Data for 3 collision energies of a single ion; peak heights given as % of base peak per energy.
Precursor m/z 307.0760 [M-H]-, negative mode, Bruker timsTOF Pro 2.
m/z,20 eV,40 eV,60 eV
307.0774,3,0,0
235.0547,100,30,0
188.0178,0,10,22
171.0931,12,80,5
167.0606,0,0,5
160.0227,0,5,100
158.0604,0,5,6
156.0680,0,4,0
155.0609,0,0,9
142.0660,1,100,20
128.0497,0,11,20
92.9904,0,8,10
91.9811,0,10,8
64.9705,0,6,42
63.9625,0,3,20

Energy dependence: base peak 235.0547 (C11H11N2O2S-) at low CE -> 160.0227 (C9H6NS-) at high CE.
{"formula": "C14H16N2O4S", "smiles": "Cc1ccc2cccnc2c1S(=O)(=O)N(C)CCC(=O)O"}
